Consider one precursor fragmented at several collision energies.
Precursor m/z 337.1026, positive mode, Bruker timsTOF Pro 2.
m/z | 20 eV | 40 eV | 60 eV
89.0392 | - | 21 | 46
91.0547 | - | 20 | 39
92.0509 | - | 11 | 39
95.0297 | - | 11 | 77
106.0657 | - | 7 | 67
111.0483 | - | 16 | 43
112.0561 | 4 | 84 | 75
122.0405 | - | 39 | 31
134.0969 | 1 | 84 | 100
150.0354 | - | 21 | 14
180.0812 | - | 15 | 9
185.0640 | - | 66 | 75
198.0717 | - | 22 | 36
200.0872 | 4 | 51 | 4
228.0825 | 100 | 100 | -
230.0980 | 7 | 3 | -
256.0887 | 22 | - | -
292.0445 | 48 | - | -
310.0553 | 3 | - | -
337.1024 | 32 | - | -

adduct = [M+H]+
fragments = 292.0445 C14H11FNO3S+; 228.0825 C14H11FNO+; 200.0872 C13H11FN+; 198.0717 C13H9FN+; 180.0812 C13H10N+; 150.0354 C8H5FNO+; 122.0405 C7H5FN+; 112.0561 C6H7FN+
formula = C16H17FN2O3S
smiles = CCNS(=O)(=O)c1ccc(CC(=O)Nc2cccc(F)c2)cc1
